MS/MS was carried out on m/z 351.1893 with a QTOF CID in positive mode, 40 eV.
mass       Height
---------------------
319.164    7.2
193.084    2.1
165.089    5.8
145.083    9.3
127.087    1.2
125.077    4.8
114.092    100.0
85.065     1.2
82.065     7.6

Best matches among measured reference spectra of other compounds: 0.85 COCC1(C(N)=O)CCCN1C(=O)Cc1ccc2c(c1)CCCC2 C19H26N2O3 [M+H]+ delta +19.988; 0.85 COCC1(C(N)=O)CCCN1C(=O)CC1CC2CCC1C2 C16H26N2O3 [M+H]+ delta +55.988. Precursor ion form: [M+H]+. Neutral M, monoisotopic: 350.1817. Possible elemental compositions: C16H25F3N2O3 (+0.8 ppm), C9H25F3N8OS (-1.1 ppm), C11H23FN8O4 (-1.7 ppm), C18H26N2O5 (-6.1 ppm); 42 CHNOPSFCl formulas within 10 ppm. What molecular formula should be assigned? C16H25F3N2O3. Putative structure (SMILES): COCC1(C(N)=O)CCCN1C(=O)CC1CCC(C(F)(F)F)CC1.
